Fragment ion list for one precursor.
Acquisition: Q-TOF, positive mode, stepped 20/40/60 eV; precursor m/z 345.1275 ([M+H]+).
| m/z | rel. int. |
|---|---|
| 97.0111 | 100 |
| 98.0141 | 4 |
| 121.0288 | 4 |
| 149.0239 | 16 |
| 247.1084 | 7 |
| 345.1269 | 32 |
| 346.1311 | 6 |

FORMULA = C18H20N2O3S
SMILES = O=C(c1ccc2c(c1)OCO2)N1CCCN(Cc2cccs2)CC1
